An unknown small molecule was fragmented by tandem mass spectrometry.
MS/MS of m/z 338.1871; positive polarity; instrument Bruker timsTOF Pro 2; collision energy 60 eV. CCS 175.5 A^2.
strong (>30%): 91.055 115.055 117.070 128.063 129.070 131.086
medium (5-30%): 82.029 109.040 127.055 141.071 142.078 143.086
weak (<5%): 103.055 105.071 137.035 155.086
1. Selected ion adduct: [M+H]+
2. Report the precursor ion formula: C20H24N3O2+
3. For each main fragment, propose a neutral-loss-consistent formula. 131.086 C10H11+, 129.070 C10H9+, 128.063 C10H8+, 127.055 C10H7+, 117.070 C9H9+, 115.055 C9H7+, 109.040 C5H5N2O+, 91.055 C7H7+
4. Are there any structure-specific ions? 91.055 = benzyl/tropylium
5. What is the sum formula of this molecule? C20H23N3O2
6. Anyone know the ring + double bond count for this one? 11
7. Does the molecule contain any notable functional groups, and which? amide, methoxy, benzene ring, piperidine, pyrimidine
8. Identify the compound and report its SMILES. C1CCC2(CCCc3ccccc32)CN1C(=O)c1cc(OC)ncn1
